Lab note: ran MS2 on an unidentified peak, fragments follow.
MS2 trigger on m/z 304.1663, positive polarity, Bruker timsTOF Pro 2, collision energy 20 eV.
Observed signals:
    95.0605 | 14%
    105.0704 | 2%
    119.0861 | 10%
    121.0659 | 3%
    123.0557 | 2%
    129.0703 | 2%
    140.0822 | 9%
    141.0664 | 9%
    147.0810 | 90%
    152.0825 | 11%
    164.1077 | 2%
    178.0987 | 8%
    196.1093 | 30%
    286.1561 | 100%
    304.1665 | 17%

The [M+H]+ assignment implies a neutral mass of 304.1663 - 1.0073 = 303.1590 Da.
Against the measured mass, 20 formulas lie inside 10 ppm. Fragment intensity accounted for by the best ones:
C16H21N3O3 +2.4 ppm, 99%
C11H22ClN7O +5.2 ppm, 66%
C10H22N7O2P +5.8 ppm, 65%
C9H18FN9O2 +7.5 ppm, 65%
Scoring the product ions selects C16H21N3O3 (mass error +2.4 ppm, RDBE 8).
Fragment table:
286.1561 C16H20N3O2+, loss of water (H2O)
196.1093 C9H14N3O2+, loss of C7H8O
152.0825 C7H10N3O+, loss of C9H12O2
147.0810 C10H11O+, loss of C6H11N3O2
140.0822 C6H10N3O+, loss of C10H12O2
119.0861 C9H11+, loss of C7H11N3O3
95.0605 C5H7N2+, loss of C11H15NO3
Observed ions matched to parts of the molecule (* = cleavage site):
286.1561 *C(CNC(=O)Cn1cc(C)cn1)COc1cccc(C)c1
196.1093 *CC(O)CNC(=O)Cn1cc(C)cn1
152.0825 *CNC(=O)Cn1cc(C)cn1
147.0810 *CC(*)COc1cccc(C)c1
ID: Cc1cccc(OCC(O)CNC(=O)Cn2cc(C)cn2)c1  FORMULA: C16H21N3O3
Chiral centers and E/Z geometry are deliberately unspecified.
